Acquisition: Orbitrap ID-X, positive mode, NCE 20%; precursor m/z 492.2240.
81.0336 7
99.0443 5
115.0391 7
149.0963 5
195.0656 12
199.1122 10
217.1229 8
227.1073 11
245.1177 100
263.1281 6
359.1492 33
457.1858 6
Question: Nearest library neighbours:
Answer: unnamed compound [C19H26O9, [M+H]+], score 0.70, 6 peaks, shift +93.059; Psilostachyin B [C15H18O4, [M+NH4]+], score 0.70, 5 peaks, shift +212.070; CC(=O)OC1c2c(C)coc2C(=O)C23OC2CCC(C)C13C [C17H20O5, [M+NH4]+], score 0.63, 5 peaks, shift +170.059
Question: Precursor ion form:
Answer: [M+NH4]+
Question: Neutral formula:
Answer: C25H30O9
Question: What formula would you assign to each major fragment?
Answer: 359.1492 C20H23O6+, 245.1177 C15H17O3+, 227.1073 C15H15O2+, 217.1229 C14H17O2+, 199.1122 C14H15O+, 195.0656 C10H11O4+, 115.0391 C5H7O3+, 81.0336 C5H5O+
Question: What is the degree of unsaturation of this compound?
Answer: 11
Question: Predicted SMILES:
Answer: C=C1CC(OC(=O)C(=CCO)COC(=O)C(C)=CCO)C2C(=C)C(=O)OC2C2C(C)C(=O)CC12
Question: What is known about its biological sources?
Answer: Perityle vaseyi, Perityle emoryi
